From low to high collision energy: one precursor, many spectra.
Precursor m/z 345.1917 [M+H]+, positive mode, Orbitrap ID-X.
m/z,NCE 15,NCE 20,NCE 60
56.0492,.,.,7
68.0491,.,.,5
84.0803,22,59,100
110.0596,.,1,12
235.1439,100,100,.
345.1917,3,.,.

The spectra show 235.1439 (C13H19N2O2+) as the strongest signal at low energy, with 84.0803 (C5H10N+) taking its place at high energy.
Which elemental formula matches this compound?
C18H24N4O3
Can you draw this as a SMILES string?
C1CCC(Oc2ccc(C)nn2)CN1C(=O)CCc1c(C)noc1C
